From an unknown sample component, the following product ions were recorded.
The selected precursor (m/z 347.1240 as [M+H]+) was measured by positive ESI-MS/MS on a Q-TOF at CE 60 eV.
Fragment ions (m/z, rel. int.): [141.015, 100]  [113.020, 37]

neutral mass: 346.1163
precursor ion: C15H21F2N2O3S+
fragments: 141.015 C7H3F2O+, 113.020 C6H3F2+
formula: C15H20F2N2O3S
groups: amide, sulfonamide, benzene ring, piperidine, aryl fluoride
smiles: O=S(=O)(CC)N(C)C1CCN(C(=O)c2ccc(F)cc2F)CC1
name: N-[1-(2,4-difluorobenzoyl)piperidin-4-yl]-N-methylethane-1-sulfonamide
